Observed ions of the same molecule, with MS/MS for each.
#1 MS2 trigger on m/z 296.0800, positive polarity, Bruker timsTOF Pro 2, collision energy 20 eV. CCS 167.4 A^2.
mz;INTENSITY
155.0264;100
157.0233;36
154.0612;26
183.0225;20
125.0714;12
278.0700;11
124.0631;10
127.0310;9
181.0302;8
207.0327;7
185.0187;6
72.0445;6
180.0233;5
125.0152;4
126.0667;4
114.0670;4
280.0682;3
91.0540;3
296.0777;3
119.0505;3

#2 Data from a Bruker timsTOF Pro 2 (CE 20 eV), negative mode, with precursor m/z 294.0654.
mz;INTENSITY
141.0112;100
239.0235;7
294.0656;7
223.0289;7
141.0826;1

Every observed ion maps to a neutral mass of 295.0727 from 296.0800 as [M+H]+; 295.0727 from 294.0654 as [M-H]-.
FORMULA: C13H14ClN3O3
FRAGMENTS: from the [M+H]+ precursor, 278.0700 C13H13ClN3O2+; 183.0225 C9H8ClO2+; 155.0264 C8H8ClO+; 154.0612 C6H8N3O2+; 127.0310 C7H8Cl+
SMILES: CCc1nonc1NC(=O)COc1ccc(Cl)c(C)c1
